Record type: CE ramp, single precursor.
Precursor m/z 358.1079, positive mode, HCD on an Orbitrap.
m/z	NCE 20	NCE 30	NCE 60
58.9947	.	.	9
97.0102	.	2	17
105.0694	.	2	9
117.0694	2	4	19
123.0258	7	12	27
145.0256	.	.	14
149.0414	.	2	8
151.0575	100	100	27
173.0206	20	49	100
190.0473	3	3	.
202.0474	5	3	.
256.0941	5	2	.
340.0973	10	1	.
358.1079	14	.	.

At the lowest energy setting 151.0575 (C9H11S+) is the base peak; at the highest, 173.0206 (C8H4F3O+) is.
{"adduct": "[M+H]+", "formula": "C17H18F3NO2S", "smiles": "C(CC(CCO)c1ccsc1)NC(=O)c1cccc(C(F)(F)F)c1"}
